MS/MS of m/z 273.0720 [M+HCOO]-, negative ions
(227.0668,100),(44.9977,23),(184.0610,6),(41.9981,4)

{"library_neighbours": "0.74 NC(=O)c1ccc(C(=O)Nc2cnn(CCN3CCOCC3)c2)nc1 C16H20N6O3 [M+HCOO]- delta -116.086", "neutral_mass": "228.0746", "formula": "C9H12N2O5", "rdbe": "5", "class": "Nucleosides, nucleotides, and analogues > Pyrimidine nucleosides > Pyrimidine 2-deoxyribonucleosides", "np_class": "Carbohydrates > Nucleosides > Pyrimidine nucleos(t)ides", "smiles": "O=c1ccn(C2CC(O)C(CO)O2)c(=O)[nH]1", "name": "2'-DEOXYURIDINE", "reported_from": "Homo sapiens, Escherichia coli", "instrument": "Orbitrap ID-X", "collision_energy": "NCE 15%"}
